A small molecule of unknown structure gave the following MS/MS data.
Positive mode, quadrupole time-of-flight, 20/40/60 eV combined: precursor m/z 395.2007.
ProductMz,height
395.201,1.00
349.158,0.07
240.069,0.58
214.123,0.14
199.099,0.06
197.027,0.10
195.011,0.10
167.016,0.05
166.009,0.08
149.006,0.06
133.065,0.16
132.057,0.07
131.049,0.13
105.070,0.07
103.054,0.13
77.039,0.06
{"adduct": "[M+H]+", "diagnostic_ions": "77.039 = phenyl", "formula": "C20H30N2O4S", "rdbe": "7", "smiles": "CCOC1CC2(CCN(C(=O)c3cc(C)c(C)c(S(=O)(=O)N(C)C)c3)C2)C1", "name": "5-{2-ethoxy-6-azaspiro[3.4]octane-6-carbonyl}-N,N,2,3-tetramethylbenzene-1-sulfonamide"}
